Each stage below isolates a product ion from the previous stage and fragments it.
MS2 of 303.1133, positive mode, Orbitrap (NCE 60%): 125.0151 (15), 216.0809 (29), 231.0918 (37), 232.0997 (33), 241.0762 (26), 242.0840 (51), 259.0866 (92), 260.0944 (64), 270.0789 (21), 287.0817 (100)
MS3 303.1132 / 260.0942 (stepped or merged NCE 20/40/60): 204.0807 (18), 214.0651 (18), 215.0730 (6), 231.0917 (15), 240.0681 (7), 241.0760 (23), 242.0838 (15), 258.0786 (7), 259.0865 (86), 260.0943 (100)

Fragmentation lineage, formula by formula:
C19H15N2O2+, minus C2H3O gives C17H12N2O+
1. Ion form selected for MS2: [M+H]+
2. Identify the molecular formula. C19H14N2O2
3. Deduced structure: COc1nc2c(c(-c3ccco3)c1C#N)CCc1ccccc1-2
